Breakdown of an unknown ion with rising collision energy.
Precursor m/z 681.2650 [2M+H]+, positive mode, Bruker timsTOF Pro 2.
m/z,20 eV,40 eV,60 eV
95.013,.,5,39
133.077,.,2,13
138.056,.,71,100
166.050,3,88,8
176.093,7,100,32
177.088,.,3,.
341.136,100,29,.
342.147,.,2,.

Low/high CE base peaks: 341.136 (C16H17N6O3+) / 138.056 (C7H8NO2+).
fragments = 341.136 C16H17N6O3+, 176.093 C8H10N5+, 166.050 C8H8NO3+, 138.056 C7H8NO2+, 133.077 C8H9N2+, 95.013 C5H3O2+
formula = C16H16N6O3
smiles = CC(NC(=O)c1ccco1)C(=O)Nc1cccc(-c2nnnn2C)c1
